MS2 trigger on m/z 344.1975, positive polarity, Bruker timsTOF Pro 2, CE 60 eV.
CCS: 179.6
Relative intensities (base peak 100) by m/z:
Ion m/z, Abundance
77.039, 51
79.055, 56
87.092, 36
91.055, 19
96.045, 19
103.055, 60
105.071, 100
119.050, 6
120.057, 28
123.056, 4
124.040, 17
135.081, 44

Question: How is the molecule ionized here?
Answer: [M+H]+
Question: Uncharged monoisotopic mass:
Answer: 343.1896
Question: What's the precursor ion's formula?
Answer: C19H26N3O3+
Question: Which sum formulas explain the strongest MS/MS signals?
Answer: 105.071 C8H9+; 103.055 C8H7+; 79.055 C6H7+
Question: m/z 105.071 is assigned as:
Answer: C8H9+
Question: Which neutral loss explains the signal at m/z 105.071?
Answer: C11H17N3O3
Question: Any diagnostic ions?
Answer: 91.055 = benzyl/tropylium; 77.039 = phenyl
Question: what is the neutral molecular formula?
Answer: C19H25N3O3
Question: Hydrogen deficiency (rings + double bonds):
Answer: 9
Question: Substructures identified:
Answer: amide, methoxy, tertiary amine, benzene ring, piperazine
Question: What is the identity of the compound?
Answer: 1-{4-[1-(3-methoxyphenyl)ethyl]piperazin-1-yl}-2-(5-methyl-1,2-oxazol-3-yl)ethan-1-one
Question: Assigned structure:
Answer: Cc1cc(CC(=O)N2CCN(C(C)c3cccc(OC)c3)CC2)no1
